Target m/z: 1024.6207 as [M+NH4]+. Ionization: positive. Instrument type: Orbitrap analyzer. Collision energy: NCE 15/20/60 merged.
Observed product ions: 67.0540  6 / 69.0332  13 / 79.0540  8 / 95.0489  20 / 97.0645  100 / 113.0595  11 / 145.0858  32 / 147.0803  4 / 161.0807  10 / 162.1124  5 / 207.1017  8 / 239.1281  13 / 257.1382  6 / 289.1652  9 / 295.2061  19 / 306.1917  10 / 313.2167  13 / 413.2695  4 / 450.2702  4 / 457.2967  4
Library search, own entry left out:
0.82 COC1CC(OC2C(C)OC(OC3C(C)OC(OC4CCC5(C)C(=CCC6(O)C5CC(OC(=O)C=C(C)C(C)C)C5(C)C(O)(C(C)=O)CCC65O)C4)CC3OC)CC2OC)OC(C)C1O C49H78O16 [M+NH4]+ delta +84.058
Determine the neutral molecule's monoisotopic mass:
1006.5865
Candidate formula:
C54H86O17
Q: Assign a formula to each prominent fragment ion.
239.1281 C13H19O4+; 145.0858 C7H13O3+; 97.0645 C6H9O+; 95.0489 C6H7O+; 69.0332 C4H5O+
How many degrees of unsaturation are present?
12
Classify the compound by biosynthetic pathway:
Terpenoids / Steroids / Pregnane steroids
Substructure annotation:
ester, ketone, alcohol, methoxy, steroid-type tetracycle
Output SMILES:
CC=C(C)C(=O)OC1CC2C(CC=C3CC(OC4CC(OC)C(OC5CC(OC)C(OC6CC(OC)C(OC7CC(OC)C(O)C(C)O7)C(C)O6)C(C)O5)C(C)O4)CCC32C)C2(O)CCC(C(C)=O)C12C
Documented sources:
Hoodia gordonii
